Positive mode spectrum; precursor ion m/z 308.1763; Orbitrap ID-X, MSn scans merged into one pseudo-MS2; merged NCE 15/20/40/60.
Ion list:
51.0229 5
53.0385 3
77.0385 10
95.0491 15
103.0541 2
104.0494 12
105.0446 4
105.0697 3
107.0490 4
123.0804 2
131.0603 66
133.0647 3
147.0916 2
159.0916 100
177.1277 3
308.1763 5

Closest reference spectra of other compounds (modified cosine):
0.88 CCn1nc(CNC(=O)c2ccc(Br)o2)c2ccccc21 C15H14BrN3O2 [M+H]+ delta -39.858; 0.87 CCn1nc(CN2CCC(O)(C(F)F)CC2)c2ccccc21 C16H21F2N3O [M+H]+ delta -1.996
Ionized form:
[M+H]+
Which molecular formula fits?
C19H21N3O
What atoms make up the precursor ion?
C19H22N3O+
Do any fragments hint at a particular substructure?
77.0385 = phenyl
Top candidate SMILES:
CCn1nc(CNC(=O)c2cc(C)cc(C)c2)c2ccccc21
